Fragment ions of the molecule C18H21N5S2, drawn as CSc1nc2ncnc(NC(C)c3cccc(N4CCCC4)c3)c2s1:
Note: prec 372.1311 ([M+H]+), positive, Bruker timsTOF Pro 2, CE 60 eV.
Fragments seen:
Strong (over 30%): 199.011; 183.987; 174.128; 172.112; 132.081 | Medium (5 to 30%): 181.985; 154.974; 105.070
CCS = 189.4
